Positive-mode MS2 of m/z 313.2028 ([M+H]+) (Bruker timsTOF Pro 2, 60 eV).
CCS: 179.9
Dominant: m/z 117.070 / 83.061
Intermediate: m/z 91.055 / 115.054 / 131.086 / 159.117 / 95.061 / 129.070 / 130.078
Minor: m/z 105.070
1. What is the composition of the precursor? C18H25N4O+
2. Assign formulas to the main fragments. 117.070 C9H9+, 91.055 C7H7+, 83.061 C4H7N2+
3. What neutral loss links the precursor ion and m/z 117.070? C9H16N4O
4. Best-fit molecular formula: C18H24N4O
5. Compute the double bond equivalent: 9
6. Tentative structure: Cc1n[nH]cc1CNC(=O)NC(C)c1ccc2c(c1)CCCC2
7. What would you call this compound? 3-[(3-methyl-1H-pyrazol-4-yl)methyl]-1-[1-(5,6,7,8-tetrahydronaphthalen-2-yl)ethyl]urea
